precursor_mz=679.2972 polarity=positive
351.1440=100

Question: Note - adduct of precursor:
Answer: [2M+Na]+
Question: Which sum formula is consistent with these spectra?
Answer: C17H20N4O3
Question: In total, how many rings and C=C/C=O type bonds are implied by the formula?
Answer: 10
Question: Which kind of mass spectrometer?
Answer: Bruker timsTOF Pro 2
Question: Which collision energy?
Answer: 20/40/60 eV combined
Question: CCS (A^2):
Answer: 244.1
